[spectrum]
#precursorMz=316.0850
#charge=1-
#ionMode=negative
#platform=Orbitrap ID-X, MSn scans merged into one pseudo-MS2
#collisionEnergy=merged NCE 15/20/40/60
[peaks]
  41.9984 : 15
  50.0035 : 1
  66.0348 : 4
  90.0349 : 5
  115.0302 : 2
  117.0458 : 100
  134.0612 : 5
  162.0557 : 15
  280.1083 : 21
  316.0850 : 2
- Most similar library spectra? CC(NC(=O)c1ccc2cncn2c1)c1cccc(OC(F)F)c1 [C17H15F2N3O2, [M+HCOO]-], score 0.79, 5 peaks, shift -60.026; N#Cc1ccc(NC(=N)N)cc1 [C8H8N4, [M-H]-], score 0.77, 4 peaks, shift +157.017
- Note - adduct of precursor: [M+Cl]-
- Formula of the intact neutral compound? C16H15N3O2
- Fragment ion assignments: 280.1083 C16H14N3O2-, 162.0557 C9H8NO2-, 134.0612 C8H8NO-, 117.0458 C7H5N2-, 90.0349 C6H4N-, 41.9984 CNO-
- Which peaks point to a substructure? 41.9984 = cyanate
- Structure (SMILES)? N#Cc1ccc(NC(=O)NCC(O)c2ccccc2)cc1
